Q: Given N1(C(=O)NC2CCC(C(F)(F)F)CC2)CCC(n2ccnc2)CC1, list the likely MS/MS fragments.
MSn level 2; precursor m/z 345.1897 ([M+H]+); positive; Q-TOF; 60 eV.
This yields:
67.0549:6 69.0453:26 82.0660:9 84.0814:100 85.0453:3 91.0544:5 95.0289:4 103.0352:3 109.0457:9 111.0613:25 131.0671:20
